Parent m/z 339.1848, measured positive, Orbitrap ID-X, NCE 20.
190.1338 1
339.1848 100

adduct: [M+H]+
formula: C16H26N4O2S
smiles: Cc1ncnc(N2CCC(S(=O)(=O)N3CCCCC3)CC2)c1C
